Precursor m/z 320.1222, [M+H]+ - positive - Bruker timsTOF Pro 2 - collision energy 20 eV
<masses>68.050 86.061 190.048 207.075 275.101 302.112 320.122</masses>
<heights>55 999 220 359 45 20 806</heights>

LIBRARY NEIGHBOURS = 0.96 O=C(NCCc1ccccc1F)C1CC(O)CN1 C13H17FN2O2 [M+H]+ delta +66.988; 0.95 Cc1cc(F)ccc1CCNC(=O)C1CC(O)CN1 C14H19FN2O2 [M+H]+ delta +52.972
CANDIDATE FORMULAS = C9H22ClN3O7 (+0.9 ppm), C13H16F3N3O3 (+1.7 ppm), C10H18ClN7O3 (-3.3 ppm), C8H17ClF3N7O (+4.4 ppm); 47 CHNOPSFCl formulas within 10 ppm
FORMULA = C13H16F3N3O3
FRAGMENTS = 207.075 C8H10F3N2O+, 190.048 C8H7F3NO+, 86.061 C4H8NO+
NAME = 4-hydroxy-N-{[2-(2,2,2-trifluoroethoxy)pyridin-3-yl]methyl}pyrrolidine-2-carboxamide
SMILES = C(NC(=O)C1CC(O)CN1)c1cccnc1OCC(F)(F)F
